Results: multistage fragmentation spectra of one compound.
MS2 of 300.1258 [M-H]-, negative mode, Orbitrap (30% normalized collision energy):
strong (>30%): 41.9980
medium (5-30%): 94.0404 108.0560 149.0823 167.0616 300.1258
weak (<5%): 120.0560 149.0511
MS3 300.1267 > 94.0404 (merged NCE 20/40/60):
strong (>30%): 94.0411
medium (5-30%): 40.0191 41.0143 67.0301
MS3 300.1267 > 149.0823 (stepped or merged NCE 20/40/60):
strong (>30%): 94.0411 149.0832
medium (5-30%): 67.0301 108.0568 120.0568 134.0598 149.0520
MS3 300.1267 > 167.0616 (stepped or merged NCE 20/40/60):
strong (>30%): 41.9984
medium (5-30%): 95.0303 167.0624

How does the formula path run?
C15H15FN5O- -(C11H11FN2O)-> C4H4N3-
C15H15FN5O- -(C8H6FNO)-> C7H9N4-
FORMULA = C15H16FN5O
SMILES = O=C(NCc1ccc(F)cc1)NC1CN(c2cnccn2)C1
NAME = 1-[(4-fluorophenyl)methyl]-3-[1-(pyrazin-2-yl)azetidin-3-yl]urea
